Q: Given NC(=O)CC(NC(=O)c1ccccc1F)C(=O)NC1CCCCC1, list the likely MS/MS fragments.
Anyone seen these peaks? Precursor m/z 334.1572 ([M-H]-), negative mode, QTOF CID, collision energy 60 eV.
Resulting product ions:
# Dominant, 30-100%
96.0090; 95.0334
# Intermediate, 5-30%
178.1067; 177.1032; 152.1093; 95.0307; 95.0278
CCS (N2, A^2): 182.6
